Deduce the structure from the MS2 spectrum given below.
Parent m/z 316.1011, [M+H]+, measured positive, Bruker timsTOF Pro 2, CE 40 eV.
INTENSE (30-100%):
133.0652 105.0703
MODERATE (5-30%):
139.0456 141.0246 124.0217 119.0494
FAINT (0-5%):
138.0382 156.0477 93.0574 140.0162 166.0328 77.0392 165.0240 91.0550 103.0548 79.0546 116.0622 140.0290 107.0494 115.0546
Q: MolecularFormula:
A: C17H17NO3S
Q: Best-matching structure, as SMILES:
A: CS(=O)c1ccc(NC(=O)C2CCOc3ccccc32)cc1
